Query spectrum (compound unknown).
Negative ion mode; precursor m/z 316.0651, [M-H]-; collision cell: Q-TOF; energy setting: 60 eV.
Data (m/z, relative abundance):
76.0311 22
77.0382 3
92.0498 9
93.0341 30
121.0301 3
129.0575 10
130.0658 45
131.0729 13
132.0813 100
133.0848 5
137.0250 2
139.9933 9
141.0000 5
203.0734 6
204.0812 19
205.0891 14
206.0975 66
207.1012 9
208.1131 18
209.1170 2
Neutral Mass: 317.0722
Precursor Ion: C16H14NO4S-
Fragments: 139.9933 C6H4O2S-; 132.0813 C9H10N-; 130.0658 C9H8N-; 93.0341 C6H5O-; 76.0311 C6H4-
Formula: C16H15NO4S
Rdbe: 10
Groups: carboxylic acid; aniline nitrogen; sulfonamide; benzene ring
Smiles: c1cc(C(=O)O)ccc1S(=O)(=O)Nc1ccc2c(c1)CCC2
